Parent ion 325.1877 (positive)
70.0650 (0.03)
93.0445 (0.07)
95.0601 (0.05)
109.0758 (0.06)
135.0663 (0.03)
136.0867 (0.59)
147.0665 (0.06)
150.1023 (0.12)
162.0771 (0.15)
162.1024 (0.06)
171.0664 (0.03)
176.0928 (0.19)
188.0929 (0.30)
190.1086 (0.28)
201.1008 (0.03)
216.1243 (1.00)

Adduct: [M+H]+. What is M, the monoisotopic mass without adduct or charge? 324.1811. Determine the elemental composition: C16H20N8. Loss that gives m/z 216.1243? C5H7N3. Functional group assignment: piperazine, imidazole, pyrimidine. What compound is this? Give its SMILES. CCn1cnc2c(N3CCN(c4ccnc(C)n4)CC3)ncnc21. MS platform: Orbitrap ID-X. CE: 60% (normalized).
